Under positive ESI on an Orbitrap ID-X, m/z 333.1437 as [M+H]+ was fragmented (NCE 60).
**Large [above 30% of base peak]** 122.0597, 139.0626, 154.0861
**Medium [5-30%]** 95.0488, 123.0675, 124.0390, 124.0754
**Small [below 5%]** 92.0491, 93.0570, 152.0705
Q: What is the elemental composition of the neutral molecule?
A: C17H20N2O5
Q: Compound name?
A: 1,3-bis(2,4-dimethoxyphenyl)urea
Q: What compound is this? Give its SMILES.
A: c1cc(OC)cc(OC)c1NC(=O)Nc1ccc(OC)cc1OC
